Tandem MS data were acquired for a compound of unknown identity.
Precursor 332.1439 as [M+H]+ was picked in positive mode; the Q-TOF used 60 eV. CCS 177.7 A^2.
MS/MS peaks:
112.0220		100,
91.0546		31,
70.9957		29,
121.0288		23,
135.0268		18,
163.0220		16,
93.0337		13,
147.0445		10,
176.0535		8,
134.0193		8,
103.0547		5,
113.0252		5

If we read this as [M+H]+, the neutral should be 332.1439 - 1.0073 = 331.1366 Da.
10 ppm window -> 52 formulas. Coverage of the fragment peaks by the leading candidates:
C14H22FN3O3S +0.1 ppm, 87%
C15H26NO3PS -1.4 ppm, 87%
C17H21N3O2S +3.6 ppm, 87%
Coverage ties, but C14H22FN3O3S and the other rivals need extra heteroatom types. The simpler C17H21N3O2S is right (+3.6 ppm; RDBE 9).
MS2 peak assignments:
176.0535 C10H10NS+, loss of C7H12N2O2
147.0445 C9H7O2+, loss of C8H15N3S
121.0288 C7H5O2+, loss of C10H17N3S
112.0220 C5H6NS+, loss of C12H16N2O2
93.0337 C6H5O+, loss of C11H17N3OS
91.0546 C7H7+, loss of C10H15N3O2S
Pieces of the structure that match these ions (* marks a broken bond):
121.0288 *Oc1cccc(C(*)=O)c1
112.0220 *Cc1csc(C)n1
93.0337 *Oc1cccc(*)c1
Our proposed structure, Cc1nc(COc2cccc(C(=O)N3CCCC(N)C3)c2)cs1, matches the formula C17H21N3O2S.
